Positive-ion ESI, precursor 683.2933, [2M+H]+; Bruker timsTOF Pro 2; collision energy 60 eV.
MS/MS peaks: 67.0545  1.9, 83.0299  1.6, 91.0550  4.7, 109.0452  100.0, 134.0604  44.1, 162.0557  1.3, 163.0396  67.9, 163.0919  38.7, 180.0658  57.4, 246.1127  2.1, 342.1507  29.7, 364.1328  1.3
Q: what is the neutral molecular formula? C20H20FNO3
What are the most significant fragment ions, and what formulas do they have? 180.0658 C9H10NO3+; 163.0919 C11H12F+; 134.0604 C8H8NO+; 109.0452 C7H6F+
Count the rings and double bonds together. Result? 11
Functional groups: carboxylic acid; amide; benzene ring; aryl fluoride
Best-matching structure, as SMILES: O=C(O)Cc1cccc(C(=O)NCC2(c3ccc(F)cc3)CCC2)c1
